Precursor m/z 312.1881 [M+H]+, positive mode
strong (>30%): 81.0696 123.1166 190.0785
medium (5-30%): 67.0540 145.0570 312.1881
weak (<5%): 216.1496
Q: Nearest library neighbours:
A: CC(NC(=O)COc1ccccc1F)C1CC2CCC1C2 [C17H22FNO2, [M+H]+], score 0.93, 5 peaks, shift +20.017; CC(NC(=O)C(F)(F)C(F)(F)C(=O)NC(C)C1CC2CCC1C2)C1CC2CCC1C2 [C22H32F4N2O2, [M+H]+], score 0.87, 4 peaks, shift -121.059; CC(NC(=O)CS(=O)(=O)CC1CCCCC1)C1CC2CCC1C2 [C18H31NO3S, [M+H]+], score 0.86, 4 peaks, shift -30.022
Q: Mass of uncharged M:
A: 311.1809
Q: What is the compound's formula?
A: C16H23F2N3O
Q: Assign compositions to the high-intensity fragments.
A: 216.1496 C13H18N3+, 190.0785 C7H10F2N3O+, 145.0570 C6H7F2N2+, 123.1166 C9H15+, 81.0696 C6H9+, 67.0540 C5H7+
Q: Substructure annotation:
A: amide; pyrazole
Q: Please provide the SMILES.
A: C1CC2CC1CC2C(C)NC(=O)Cn1nc(C(F)F)cc1C
Q: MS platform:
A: Orbitrap ID-X
Q: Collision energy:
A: NCE 30
